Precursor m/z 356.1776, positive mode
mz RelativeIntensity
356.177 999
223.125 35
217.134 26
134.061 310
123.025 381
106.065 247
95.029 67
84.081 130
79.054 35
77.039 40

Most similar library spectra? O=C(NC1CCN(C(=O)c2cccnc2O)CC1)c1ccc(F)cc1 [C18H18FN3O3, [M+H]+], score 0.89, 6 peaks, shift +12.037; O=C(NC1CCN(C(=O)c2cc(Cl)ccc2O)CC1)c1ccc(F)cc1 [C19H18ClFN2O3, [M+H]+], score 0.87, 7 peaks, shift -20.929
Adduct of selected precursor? [M+H]+
Computed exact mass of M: 355.1696
What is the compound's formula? C20H22FN3O2
Translate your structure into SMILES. C(=O)(Cc1ccc(C)nc1)N1CCC(NC(=O)c2ccccc2F)CC1
Which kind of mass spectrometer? Bruker timsTOF Pro 2
Which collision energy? stepped 20/40/60 eV
CCS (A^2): 180.9
